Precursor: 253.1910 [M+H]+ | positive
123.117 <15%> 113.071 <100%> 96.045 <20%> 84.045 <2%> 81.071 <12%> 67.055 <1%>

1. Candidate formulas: C14H24N2O2 (-0.2 ppm), C7H24N8S (-2.9 ppm), C11H25FN2O3 (-4.7 ppm), C7H21FN8O (+5.9 ppm); 6 CHNOPSFCl formulas within 10 ppm
2. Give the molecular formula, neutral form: C14H24N2O2
3. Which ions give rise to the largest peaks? 123.117 C9H15+; 113.071 C5H9N2O+; 96.045 C5H6NO+; 81.071 C6H9+
4. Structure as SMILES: C1(C(C)(CO)NCc2cc(C)no2)CCCCC1
5. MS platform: Bruker timsTOF Pro 2
6. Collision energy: 20 eV
7. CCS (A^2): 164.5
